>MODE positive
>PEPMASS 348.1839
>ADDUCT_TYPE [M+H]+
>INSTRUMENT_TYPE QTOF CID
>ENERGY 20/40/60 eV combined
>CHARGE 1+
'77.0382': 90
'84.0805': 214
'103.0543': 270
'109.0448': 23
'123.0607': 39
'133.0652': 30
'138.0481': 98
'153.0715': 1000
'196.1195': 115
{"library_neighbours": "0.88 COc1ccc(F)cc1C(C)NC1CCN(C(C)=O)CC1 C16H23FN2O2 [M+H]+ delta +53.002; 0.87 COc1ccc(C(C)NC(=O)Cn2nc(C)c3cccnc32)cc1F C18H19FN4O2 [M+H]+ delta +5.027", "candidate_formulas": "C17H22FN5O2 (+2.5 ppm), C11H27ClFN5O4 (+8.8 ppm), C22H22FN3 (-9.1 ppm); 39 CHNOPSFCl formulas within 10 ppm", "formula": "C17H22FN5O2", "precursor_ion": "C17H23FN5O2+", "fragments": "196.1195 C8H14N5O+, 153.0715 C9H10FO+, 103.0543 C8H7+, 84.0805 C5H10N+, 77.0382 C6H5+", "diagnostic_ions": "109.0448 = fluorobenzyl, 84.0805 = tetrahydropyridinium (piperidine type), 77.0382 = phenyl", "smiles": "O(C)c1cccc(F)c1C(C)NC(=O)c1cn(C2CCNCC2)nn1"}
